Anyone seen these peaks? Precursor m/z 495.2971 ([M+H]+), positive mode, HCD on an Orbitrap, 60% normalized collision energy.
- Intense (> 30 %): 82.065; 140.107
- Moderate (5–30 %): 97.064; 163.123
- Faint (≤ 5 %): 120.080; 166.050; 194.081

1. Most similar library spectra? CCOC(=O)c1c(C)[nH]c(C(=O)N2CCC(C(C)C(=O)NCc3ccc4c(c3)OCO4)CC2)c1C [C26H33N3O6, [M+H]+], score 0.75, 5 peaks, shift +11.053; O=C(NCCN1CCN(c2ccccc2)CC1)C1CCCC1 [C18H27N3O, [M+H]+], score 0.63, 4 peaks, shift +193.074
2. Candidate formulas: C28H38N4O4 (+1.0 ppm), C17H41ClF2N8O4 (-1.8 ppm), C27H43ClN2O4 (-2.7 ppm); 65 CHNOPSFCl formulas within 5 ppm
3. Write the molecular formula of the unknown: C28H38N4O4
4. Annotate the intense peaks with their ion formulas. 163.123 C10H15N2+; 140.107 C8H14NO+; 82.065 C5H8N+
5. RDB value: 12
6. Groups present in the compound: ester; amide; aniline nitrogen; benzene ring; piperidine; piperazine
7. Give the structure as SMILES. CCOC(=O)c1c(C)[nH]c(C(=O)N2CCC(C(C)C(=O)N3CCN(c4ccccc4)CC3)CC2)c1C
